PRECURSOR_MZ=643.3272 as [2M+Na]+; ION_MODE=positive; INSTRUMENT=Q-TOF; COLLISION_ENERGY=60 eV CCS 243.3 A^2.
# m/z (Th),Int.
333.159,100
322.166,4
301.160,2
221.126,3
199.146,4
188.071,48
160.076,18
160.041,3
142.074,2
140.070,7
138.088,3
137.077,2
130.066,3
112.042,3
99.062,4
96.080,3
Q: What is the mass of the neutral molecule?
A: 310.1693
Q: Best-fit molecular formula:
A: C16H23FN2O3
Q: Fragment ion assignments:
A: 221.126 C10H18N2NaO2+; 188.071 C11H10NO2+; 140.070 C7H10NO2+; 99.062 C6H8F+; 96.080 C6H10N+
Q: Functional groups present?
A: alcohol; urea; benzene ring; piperidine; aryl fluoride
Q: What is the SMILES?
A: CC(COc1ccc(F)cc1)NC(=O)N1CCC(C)C(O)C1
Q: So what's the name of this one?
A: N-[1-(4-fluorophenoxy)propan-2-yl]-3-hydroxy-4-methylpiperidine-1-carboxamide
